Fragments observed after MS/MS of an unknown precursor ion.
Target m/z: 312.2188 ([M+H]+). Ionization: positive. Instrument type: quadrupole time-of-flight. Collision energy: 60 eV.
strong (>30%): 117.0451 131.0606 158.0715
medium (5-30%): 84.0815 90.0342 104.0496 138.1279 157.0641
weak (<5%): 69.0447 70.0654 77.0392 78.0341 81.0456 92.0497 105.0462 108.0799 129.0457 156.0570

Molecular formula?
C18H25N5
Propose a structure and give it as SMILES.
c1cncc(C(NC2CC(N3CCCCC3)C2)c2ncc[nH]2)c1
